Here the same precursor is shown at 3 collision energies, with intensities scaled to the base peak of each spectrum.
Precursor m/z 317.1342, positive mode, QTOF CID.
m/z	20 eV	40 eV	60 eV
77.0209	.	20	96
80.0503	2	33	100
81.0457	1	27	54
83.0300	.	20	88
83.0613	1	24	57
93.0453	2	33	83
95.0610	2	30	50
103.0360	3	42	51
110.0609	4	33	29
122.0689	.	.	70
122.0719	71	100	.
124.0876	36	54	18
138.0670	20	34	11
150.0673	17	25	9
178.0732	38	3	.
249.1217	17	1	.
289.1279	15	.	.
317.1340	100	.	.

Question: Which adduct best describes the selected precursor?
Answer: [M+H]+
Question: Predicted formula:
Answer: C12H15F3N6O
Question: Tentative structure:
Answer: CC1=C(C(=O)NC(C2CC2)C(F)(F)F)Cn2nnnc2N1C
